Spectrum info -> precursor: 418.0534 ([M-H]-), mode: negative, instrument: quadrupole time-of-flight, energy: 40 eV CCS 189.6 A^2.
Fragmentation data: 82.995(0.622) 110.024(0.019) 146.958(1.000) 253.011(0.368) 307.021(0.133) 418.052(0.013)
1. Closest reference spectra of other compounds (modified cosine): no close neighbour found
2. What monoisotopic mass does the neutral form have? 419.0610
3. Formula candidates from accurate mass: C18H17N3O5S2 (-0.7 ppm), C10H19ClFN7O4S2 (-1.4 ppm), C11H11F2N9O5S (+8.3 ppm); 258 CHNOPSFCl formulas within 10 ppm
4. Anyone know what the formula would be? C18H17N3O5S2
5. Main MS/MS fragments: 307.021 C13H11N2O3S2-, 253.011 C10H9N2O2S2-, 146.958 C4H3O2S2-, 82.995 C4H3S-
6. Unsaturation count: 12
7. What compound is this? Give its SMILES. O=C(CCNC(=O)c1ccoc1)Nc1ccccc1NS(=O)(=O)c1cccs1
